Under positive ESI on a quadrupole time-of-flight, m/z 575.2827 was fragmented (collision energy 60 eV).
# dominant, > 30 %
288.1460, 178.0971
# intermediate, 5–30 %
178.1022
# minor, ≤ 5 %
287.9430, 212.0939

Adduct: [2M+H]+
Formula: C14H17N5O2
Fragments: 288.1460 C14H18N5O2+, 212.0939 C11H10N5+, 178.0971 C9H12N3O+
Smiles: COc1ccc(C(=O)NCC2CCc3nccn3C2)nn1
